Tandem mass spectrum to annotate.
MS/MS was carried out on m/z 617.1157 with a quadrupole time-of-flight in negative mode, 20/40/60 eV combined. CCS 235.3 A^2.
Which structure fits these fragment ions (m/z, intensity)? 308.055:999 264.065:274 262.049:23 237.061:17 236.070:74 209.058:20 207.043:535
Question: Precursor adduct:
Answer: [2M-H]-
Question: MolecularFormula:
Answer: C15H10F3NO3
Question: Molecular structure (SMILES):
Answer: C(=O)(NCC(=O)O)c1ccc(-c2cc(F)c(F)c(F)c2)cc1
